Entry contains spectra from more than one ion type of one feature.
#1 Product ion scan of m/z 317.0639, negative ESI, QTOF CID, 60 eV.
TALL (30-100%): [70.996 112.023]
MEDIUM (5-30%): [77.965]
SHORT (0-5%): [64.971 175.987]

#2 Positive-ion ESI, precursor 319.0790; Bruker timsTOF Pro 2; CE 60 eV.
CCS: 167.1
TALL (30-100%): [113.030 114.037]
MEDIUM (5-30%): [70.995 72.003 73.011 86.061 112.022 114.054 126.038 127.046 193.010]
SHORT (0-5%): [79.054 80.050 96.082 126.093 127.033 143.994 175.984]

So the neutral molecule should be 318.0712 from 317.0639 as [M-H]-, 318.0717 from 319.0790 as [M+H]+.
FORMULA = C12H18N2O4S2
FRAGMENTS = from the [M+H]+ precursor, 193.010 C5H9N2O2S2+, 114.037 C5H8NS+, 113.030 C5H7NS+, 112.022 C5H6NS+, 86.061 C4H8NO+
SMILES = CCC1C(C(=O)O)CCN1S(=O)(=O)c1sc(C)nc1C
